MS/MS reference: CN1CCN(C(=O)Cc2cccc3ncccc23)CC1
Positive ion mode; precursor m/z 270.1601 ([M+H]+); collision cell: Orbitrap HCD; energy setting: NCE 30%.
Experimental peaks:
- S, over 30%: 101.1073 [C5H13N2+] / 170.0600 [C11H8NO+] / 270.1602 [C16H20N3O+]
- M, 5 to 30%: 142.0651 [C10H8N+] / 99.0916 [C5H11N2+] / 227.1179 [C14H15N2O+] / 144.0807 [C10H10N+] / 184.0757 [C12H10NO+]
- W, up to 5%: 98.0838 [C5H10N2+] / 58.0651 [C3H8N+] / 239.1179 [C15H15N2O+] / 172.0758 [C11H10NO+] / 143.0730 [C10H9N+]
